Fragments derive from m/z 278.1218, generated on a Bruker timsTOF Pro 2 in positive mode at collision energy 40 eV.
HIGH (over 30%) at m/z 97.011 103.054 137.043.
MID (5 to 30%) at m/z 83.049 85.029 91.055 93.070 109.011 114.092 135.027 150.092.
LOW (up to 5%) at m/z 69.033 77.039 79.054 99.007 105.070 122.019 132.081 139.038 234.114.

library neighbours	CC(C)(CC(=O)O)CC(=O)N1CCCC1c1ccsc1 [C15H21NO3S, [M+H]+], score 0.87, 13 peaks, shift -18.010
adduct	[M+H-H2O]+
formula	C15H21NO3S
name	3,3-dimethyl-5-oxo-5-[2-(thiophen-2-yl)pyrrolidin-1-yl]pentanoic acid
smiles	CC(C)(CC(=O)O)CC(=O)N1CCCC1c1cccs1
